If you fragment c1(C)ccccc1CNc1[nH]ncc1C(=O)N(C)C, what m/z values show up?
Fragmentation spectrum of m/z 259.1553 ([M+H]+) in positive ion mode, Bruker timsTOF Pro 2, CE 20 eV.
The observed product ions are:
high, 30-100%	105.070,122.035,167.093,214.098
mid, 5-30%	124.051,259.156
